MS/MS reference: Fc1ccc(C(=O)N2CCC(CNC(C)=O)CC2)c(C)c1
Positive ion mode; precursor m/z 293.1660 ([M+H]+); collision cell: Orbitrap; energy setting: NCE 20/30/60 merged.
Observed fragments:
98.0960	10
109.0444	39
125.0393	3
135.0437	3
137.0393	100
139.1226	3
293.1663	17
